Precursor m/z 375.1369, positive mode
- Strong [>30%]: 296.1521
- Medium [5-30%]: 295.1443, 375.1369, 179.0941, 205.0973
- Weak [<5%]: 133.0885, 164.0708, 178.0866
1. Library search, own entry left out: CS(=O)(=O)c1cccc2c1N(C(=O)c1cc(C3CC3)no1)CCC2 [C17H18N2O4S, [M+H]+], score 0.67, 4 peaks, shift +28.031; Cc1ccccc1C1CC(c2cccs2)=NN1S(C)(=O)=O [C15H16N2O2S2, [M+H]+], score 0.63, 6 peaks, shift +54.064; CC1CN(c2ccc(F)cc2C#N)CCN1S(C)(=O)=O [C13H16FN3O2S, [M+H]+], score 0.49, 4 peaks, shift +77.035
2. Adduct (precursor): [M+H]+
3. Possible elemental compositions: C19H22N2O4S (-1.1 ppm), C14H22F4N2O3S (+2.4 ppm), C19H20ClFN4O (-3.6 ppm), C13H28Cl2N4O2S (-3.7 ppm), C10H21F2N6O5P (+4.6 ppm); 60 CHNOPSFCl formulas within 5 ppm
4. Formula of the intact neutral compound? C19H22N2O4S
5. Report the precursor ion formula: C19H23N2O4S+
6. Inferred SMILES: c1ccc(C)cc1C1CC(c2ccc(OC)c(OC)c2)=NN1S(C)(=O)=O
7. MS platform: Orbitrap ID-X
8. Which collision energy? NCE 20%
